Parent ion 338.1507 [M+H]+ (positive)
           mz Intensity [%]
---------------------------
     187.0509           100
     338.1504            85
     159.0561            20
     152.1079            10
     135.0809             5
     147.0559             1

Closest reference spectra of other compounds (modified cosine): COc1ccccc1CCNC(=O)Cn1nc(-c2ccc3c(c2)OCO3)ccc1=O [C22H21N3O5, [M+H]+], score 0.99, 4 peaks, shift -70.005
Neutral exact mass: 337.1426
Empirical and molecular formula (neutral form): C19H19N3O3
Putative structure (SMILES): c1ccc2c(=O)n(CC(=O)NCCc3ccccc3OC)cnc2c1
Instrument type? Bruker timsTOF Pro 2
CE: 20 eV
CCS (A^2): 179.3
